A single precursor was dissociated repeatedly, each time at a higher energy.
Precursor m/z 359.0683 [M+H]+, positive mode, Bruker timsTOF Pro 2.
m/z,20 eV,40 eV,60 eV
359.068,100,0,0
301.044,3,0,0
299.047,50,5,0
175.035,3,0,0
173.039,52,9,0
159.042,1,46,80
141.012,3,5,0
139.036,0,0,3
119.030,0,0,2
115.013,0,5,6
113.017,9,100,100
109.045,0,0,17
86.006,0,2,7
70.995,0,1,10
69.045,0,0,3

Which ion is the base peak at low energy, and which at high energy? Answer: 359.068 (C15H14F3N2O3S+) and 113.017 (C4H5N2S+), respectively.
FRAGMENTS: 299.047 C13H10F3N2OS+, 159.042 C8H6F3+, 113.017 C4H5N2S+, 109.045 C7H6F+
FORMULA: C15H13F3N2O3S
SMILES: COC(=O)Cc1csc(NC(=O)Cc2cccc(C(F)(F)F)c2)n1
